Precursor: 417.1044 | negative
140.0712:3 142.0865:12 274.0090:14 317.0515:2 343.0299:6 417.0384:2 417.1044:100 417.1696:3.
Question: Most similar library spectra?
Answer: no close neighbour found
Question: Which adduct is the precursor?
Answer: [M-H]-
Question: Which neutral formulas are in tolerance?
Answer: C20H23N2O4PS (+0.1 ppm), C21H23ClN2O3S (-0.3 ppm), C17H21F3N4OS2 (+1.9 ppm), C15H18N10OS2 (+2.5 ppm); 118 CHNOPSFCl formulas within 5 ppm
Question: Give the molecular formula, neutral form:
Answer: C21H23ClN2O3S
Question: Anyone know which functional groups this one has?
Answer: ester, lactam, benzene ring, thiophene, aryl chloride
Question: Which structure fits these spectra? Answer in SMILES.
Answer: Cc1sc2c(c1C)C(c1ccc(Cl)cc1)=NC(CC(=O)OC(C)(C)C)C(=O)N2
Question: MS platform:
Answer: Orbitrap ID-X
Question: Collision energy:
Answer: NCE 20%
